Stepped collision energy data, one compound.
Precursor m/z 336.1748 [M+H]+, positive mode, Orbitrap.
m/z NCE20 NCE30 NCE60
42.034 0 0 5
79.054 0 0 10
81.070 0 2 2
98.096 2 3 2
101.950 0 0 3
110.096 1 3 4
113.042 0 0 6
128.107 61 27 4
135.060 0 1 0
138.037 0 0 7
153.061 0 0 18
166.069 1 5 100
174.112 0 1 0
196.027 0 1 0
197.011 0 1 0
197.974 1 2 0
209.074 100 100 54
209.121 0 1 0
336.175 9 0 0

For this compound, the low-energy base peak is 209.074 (C10H13N2OS+) and the high-energy base peak is 166.069 (C9H12NS+).
formula: C17H25N3O2S
smiles: O=C(NCCc1nc2c(s1)CCCC2)N1CCC2(CCO2)CC1
